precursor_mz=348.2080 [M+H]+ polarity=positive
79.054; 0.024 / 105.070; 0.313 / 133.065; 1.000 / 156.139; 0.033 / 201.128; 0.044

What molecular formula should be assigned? C22H25N3O. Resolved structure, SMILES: Cc1ccc2[nH]c(C3CCCN(C(=O)c4c(C)cccc4C)C3)nc2c1. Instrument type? Bruker timsTOF Pro 2. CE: 40 eV. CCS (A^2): 183.6.
